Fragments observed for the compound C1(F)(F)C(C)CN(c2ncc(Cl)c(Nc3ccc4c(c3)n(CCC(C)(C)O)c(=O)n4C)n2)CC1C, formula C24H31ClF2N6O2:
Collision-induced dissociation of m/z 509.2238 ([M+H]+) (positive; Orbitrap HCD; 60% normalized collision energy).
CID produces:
303.076:100[C13H12ClN6O+] 395.138:51[C20H20ClN6O+] 288.065:45[C13H11ClN5O+] 69.070:34[C5H9+] 108.081:28[C7H10N+] 304.084:23 415.144:21[C20H21ClFN6O+] 333.086:20
